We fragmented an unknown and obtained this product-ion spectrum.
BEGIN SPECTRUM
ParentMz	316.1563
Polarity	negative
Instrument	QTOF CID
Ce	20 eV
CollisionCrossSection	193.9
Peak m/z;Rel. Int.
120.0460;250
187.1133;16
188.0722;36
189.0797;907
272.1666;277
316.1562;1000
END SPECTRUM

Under [M-H]-, neutral M equals 316.1563 + 1.0073 = 317.1636 Da.
Formula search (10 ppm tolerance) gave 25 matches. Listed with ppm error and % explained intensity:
C11H23N7O2S +0.6 ppm, 97%
C18H23NO4 +2.7 ppm, 100%
C12H24N5O3P +6.0 ppm, 98%
Equal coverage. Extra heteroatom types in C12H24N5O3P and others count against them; C18H23NO4 stands (+2.7 ppm, RDBE 8).
How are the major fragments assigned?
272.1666 C17H22NO2-, loss of carbon dioxide (CO2)
189.0797 C11H11NO2-, loss of C7H11O2
188.0722 C11H10NO2-, loss of C7H12O2
120.0460 C7H6NO-, loss of C11H16O3
The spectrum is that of 1-({[4-(cyclohexyloxy)phenyl]methyl}carbamoyl)cyclopropane-1-carboxylic acid, C18H23NO4, SMILES O=C(O)C1(C(=O)NCc2ccc(OC3CCCCC3)cc2)CC1.
Other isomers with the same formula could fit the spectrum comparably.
